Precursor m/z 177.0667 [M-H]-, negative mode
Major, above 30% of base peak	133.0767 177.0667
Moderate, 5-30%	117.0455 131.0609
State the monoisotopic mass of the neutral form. 178.0742
Write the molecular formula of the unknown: C9H10N2O2
Structure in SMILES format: O=C(O)C1CCc2ncncc2C1
Instrument: Orbitrap ID-X
Energy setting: 20% (normalized)
